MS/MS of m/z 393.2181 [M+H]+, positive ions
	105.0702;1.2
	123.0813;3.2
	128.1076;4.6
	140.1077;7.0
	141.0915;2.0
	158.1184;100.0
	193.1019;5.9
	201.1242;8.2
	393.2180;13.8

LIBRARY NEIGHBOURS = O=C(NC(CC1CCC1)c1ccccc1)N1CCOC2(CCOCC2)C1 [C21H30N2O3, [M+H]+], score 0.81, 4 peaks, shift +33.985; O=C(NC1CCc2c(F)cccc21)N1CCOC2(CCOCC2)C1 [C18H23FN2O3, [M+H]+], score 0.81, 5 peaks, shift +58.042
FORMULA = C24H28N2O3
FRAGMENTS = 201.1242 C9H17N2O3+; 158.1184 C8H16NO2+; 140.1077 C8H14NO+
GROUPS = alcohol; urea; benzene ring
SMILES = c1cccc(-c2ccc3c(c2)C(NC(=O)NCC24CC(CO)(CCO2)C4)CC3)c1
NAME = 3-{[5-(hydroxymethyl)-2-oxabicyclo[3.1.1]heptan-1-yl]methyl}-1-(6-phenyl-2,3-dihydro-1H-inden-1-yl)urea
INSTRUMENT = Bruker timsTOF Pro 2
COLLISION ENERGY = 20 eV
CCS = 194.1
